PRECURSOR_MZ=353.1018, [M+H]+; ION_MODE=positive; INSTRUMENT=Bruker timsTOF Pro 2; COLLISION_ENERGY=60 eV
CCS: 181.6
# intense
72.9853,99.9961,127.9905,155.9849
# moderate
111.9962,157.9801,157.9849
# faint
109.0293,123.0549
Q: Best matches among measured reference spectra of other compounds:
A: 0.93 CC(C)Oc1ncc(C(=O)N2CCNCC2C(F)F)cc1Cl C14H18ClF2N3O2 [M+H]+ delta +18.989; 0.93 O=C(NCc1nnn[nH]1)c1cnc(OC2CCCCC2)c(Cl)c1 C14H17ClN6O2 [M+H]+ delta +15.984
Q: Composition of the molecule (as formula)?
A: C15H17ClN4O4
Q: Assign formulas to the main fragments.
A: 155.9849 C6H3ClNO2+, 127.9905 C5H3ClNO+, 123.0549 C6H7N2O+, 111.9962 C5H3ClN+, 109.0293 C6H5O2+, 99.9961 C4H3ClN+
Q: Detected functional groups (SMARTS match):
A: amide; pyridine; aryl chloride
Q: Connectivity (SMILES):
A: CCOc1ncc(C(=O)NC2(c3ncon3)CCOCC2)cc1Cl
